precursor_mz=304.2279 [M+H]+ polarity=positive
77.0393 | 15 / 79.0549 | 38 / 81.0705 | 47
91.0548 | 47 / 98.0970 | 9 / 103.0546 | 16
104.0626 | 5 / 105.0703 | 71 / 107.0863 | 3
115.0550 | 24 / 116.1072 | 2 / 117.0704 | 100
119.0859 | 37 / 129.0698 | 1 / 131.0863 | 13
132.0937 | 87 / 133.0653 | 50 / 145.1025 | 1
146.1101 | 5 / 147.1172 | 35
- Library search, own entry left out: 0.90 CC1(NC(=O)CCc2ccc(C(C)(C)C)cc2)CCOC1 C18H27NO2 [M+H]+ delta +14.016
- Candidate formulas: C19H29NO2 (+2.6 ppm), C14H30ClN5 (+5.4 ppm), C16H33NO2S (-8.5 ppm), C14H27F2N5 (-9.3 ppm); 7 CHNOPSFCl formulas within 10 ppm
- What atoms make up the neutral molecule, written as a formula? C19H29NO2
- Key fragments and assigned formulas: 132.0937 C10H12+, 117.0704 C9H9+, 105.0703 C8H9+
- Record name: 3-(4-tert-butylphenyl)-N-[2-(hydroxymethyl)cyclopentyl]propanamide
- SMILES: CC(C)(C)c1ccc(CCC(=O)NC2CCCC2CO)cc1
- Instrument: Bruker timsTOF Pro 2
- Which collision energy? 60 eV
- CCS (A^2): 174.3
